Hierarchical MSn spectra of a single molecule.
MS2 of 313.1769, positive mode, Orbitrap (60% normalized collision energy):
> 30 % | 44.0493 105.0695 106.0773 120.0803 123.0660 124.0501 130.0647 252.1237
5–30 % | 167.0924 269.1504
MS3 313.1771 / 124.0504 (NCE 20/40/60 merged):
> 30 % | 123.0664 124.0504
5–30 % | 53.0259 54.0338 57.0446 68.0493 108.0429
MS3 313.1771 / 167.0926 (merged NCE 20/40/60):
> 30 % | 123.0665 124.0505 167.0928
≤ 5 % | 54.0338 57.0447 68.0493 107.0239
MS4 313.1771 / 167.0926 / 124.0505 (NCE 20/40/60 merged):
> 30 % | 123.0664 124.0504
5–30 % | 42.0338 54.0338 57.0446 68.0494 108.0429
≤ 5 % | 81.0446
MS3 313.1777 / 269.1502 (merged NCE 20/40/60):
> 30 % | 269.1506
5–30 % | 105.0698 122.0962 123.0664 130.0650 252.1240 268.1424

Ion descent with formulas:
C16H21N6O+, minus C2H4O gives C14H17N6+
1. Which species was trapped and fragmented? [M+H]+
2. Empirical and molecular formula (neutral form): C16H20N6O
3. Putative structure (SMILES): Cc1cc(C)cc(Nc2nc(NCCO)c3cnn(C)c3n2)c1
